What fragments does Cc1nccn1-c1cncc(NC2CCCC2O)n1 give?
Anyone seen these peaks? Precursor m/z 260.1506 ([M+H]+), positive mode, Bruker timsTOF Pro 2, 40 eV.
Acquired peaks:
tall (above 30% of base peak): [83.0613; 84.0815; 108.0563; 176.0939; 260.1511]
medium (5-30%): [67.0550; 81.0456; 85.0656; 94.0408; 135.0672; 149.0820; 242.1410]
Collision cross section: 164.0
